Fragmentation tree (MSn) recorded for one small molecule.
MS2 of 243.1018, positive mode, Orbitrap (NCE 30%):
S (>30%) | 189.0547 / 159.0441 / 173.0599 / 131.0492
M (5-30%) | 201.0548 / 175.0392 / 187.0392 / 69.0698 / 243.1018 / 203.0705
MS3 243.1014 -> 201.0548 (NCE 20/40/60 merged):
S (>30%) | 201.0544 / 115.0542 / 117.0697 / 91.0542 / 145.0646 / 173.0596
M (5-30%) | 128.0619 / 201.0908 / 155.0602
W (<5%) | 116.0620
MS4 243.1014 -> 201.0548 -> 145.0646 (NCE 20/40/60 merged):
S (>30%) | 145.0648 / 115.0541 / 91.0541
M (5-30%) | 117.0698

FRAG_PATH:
C15H15O3+ -(C3H6)-> C12H9O3+ -(C2O2)-> C10H9O+
Name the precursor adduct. [M+H-H2O]+. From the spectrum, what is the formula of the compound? C15H16O4. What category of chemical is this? Phenylpropanoids and polyketides / Coumarins and derivatives. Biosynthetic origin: Shikimates and Phenylpropanoids > Coumarins > Simple coumarins. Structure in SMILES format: COc1ccc2ccc(=O)oc2c1CC=C(C)CO. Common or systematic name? Micromarin F. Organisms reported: Micromelum minutum.
